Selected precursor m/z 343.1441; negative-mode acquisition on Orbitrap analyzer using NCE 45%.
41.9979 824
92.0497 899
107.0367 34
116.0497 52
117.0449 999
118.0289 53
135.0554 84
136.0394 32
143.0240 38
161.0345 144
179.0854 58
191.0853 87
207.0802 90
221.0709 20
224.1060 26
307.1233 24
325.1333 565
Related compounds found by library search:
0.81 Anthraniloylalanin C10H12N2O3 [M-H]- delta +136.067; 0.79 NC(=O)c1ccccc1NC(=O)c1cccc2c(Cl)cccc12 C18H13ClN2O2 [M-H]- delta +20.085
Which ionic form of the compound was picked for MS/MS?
[M-H]-
What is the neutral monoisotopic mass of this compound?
344.1525
Elemental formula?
C22H20N2O2
Loss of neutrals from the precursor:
H2O (water) to 325.1333
Substructure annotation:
amide, benzene ring
Proposed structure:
NC(=O)c1ccccc1NC(=O)c1ccccc1CCc1ccccc1
Which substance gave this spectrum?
N-(2-carbamoylphenyl)-2-phenethylbenzamide
